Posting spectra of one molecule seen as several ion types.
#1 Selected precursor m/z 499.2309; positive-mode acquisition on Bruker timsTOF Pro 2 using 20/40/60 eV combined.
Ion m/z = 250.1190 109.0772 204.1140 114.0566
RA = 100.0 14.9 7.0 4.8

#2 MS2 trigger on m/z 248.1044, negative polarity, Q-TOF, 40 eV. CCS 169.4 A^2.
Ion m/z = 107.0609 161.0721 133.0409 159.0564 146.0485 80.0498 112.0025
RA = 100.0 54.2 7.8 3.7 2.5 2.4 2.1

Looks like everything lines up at 249.1118 from 499.2309 as [2M+H]+; 249.1117 from 248.1044 as [M-H]- neutral.
- Which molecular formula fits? C12H15N3O3
- Determine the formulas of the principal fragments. from the [M-H]- precursor, 161.0721 C9H9N2O-; 159.0564 C9H7N2O-; 133.0409 C7H5N2O-; 107.0609 C6H7N2-
- Which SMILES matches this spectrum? Cc1cncc(NC(=O)C2CCC(C(=O)O)N2)c1
